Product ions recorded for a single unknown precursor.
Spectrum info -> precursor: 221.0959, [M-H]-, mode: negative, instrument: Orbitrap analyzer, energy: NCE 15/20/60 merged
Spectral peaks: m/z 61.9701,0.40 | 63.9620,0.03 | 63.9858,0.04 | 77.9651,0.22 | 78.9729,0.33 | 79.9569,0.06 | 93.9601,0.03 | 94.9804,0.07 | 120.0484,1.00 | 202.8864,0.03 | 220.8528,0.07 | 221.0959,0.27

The [M-H]- assignment implies a neutral mass of 221.0959 + 1.0073 = 222.1032 Da.
Within 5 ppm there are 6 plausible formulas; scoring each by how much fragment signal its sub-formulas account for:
C11H14F4 +0.1 ppm, 0%
C9H11FN6 +1.1 ppm, 0%
C8H18N2O3S -2.9 ppm, 99%
C10H19ClO3 +4.1 ppm, 0%
C9H19O4P +4.9 ppm, 0%
Flag: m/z 120.0484 has no C11H14F4-derived formula; C8H18N2O3S gives C4H10NOS-.
Fragment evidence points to C8H18N2O3S; deviation -2.9 ppm, 1 rings plus double bonds.
Identify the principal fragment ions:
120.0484 C4H10NOS-, loss of C4H7NO2
79.9569 O3S-, loss of C8H17N2
63.9858 H2NOS-, loss of C8H15NO2
61.9701 NOS-, loss of C8H17NO2
The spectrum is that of l-buthionine sulfoximine, C8H18N2O3S, SMILES CCCCS(=N)(=O)CCC(N)C(=O)O.
